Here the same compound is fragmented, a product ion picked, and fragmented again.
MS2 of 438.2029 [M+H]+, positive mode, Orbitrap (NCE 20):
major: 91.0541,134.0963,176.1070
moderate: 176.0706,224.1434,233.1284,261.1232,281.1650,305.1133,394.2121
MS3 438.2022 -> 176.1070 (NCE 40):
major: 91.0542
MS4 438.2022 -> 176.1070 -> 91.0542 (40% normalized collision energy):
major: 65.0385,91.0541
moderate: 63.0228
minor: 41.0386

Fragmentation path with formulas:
C24H28N3O5+ -(C13H14N2O4)-> C11H14NO+ -(C4H7NO)-> C7H7+
1. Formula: C24H27N3O5
2. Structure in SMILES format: O=C(NCC(=O)N1CCc2ccccc2C1)C1CC(O)CN1C(=O)OCc1ccccc1
